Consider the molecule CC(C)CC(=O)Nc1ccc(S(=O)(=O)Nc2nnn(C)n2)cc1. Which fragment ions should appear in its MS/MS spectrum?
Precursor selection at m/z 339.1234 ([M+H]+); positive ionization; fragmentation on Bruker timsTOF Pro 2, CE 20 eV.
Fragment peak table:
m/z	rel. int.	Ion
339.125	100	C13H19N6O3S+
240.070	41	C11H14NO3S+
156.012	18	C6H6NO2S+
178.123	18	C11H16NO+
224.075	17	C11H14NO2S+
140.017	17	C6H6NOS+
177.115	10
176.108	8	C11H14NO+
255.067	7	C8H11N6O2S+
93.058	5	C6H7N+
242.085	4	C11H16NO3S+
108.045	3
Collision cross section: 187.9
